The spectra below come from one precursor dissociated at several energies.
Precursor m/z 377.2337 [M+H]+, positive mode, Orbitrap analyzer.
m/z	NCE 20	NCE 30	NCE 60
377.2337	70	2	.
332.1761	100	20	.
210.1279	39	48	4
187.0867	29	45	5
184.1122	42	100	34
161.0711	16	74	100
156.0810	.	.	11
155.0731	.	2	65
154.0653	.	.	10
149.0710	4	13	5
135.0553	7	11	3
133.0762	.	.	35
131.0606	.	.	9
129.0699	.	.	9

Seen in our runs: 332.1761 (C21H22N3O+) tops the low-energy scan, 161.0711 (C9H9N2O+) tops the high-energy scan.
1. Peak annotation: 332.1761 C21H22N3O+, 210.1279 C15H16N+, 187.0867 C11H11N2O+, 184.1122 C13H14N+, 161.0711 C9H9N2O+, 156.0810 C11H10N+, 155.0731 C11H9N+, 154.0653 C11H8N+
2. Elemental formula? C23H28N4O
3. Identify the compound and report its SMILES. CCc1cccc2c(C3CCN(c4ncccc4C(=O)N(C)C)CC3)c[nH]c12
